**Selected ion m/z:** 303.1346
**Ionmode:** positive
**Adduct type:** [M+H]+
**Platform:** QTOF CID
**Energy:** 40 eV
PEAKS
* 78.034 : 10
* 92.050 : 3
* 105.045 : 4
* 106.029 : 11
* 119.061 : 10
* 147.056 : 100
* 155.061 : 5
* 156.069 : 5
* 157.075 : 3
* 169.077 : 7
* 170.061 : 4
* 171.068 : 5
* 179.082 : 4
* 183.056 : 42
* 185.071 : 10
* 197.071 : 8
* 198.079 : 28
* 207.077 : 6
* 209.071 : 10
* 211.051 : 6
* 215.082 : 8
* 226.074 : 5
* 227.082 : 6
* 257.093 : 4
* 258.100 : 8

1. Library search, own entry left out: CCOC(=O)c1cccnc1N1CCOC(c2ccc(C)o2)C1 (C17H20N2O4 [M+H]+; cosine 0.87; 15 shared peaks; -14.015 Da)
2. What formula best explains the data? C16H18N2O4
3. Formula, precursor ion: C16H19N2O4+
4. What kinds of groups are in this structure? ester; methoxy; pyridine; morpholine; furan
5. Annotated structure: COC(=O)c1cccnc1N1CCOC(c2ccc(C)o2)C1
6. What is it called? methyl 2-[2-(5-methylfuran-2-yl)morpholin-4-yl]pyridine-3-carboxylate
